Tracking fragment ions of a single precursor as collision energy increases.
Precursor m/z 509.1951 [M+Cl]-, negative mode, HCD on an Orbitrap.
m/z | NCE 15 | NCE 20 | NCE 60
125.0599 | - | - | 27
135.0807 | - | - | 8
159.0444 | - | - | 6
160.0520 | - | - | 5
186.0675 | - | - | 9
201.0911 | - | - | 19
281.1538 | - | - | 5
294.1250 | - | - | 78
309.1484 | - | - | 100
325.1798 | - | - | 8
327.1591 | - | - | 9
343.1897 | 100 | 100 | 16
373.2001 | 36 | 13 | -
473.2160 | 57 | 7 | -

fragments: 473.2160 C26H33O8-, 201.0911 C13H13O2-, 125.0599 C7H9O2-
formula: C26H34O8
class: Steroids and steroid derivatives / Pregnane steroids
smiles: CC1CC2C(C(O)CC3(C)C2CCC3(O)C(=O)COC(=O)CCC(=O)O)C2(C)C=CC(=O)C=C12
name: Methylprednisolone hemisuccinate
